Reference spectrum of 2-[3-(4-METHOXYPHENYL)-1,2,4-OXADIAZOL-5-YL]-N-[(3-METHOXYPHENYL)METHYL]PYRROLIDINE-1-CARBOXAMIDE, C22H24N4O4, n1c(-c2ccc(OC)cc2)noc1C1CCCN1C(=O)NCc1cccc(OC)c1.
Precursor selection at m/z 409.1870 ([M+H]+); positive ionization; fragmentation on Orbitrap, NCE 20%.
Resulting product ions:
70.065 | 1000 = C4H8N+; 121.065 | 32 = C8H9O+; 233.128 | 117 = C13H17N2O2+; 246.124 | 372 = C13H16N3O2+; 261.123 | 20;
366.181 | 23
